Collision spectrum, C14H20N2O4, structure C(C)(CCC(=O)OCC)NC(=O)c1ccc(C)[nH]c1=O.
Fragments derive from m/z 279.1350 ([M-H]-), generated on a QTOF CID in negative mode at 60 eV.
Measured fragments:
66.036:308 <C4H4N->
67.018:31 <C4H3O->
82.030:336 <C4H4NO->
90.035:112 <C6H4N->
96.046:568 <C5H6NO->
98.063:708 <C5H8NO->
106.030:123 <C6H4NO->
108.046:999 <C6H6NO->
133.040:293 <C7H5N2O->
134.023:40 <C7H4NO2->
151.052:34 <C7H7N2O2->
177.066:95 <C9H9N2O2->
CCS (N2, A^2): 170.4
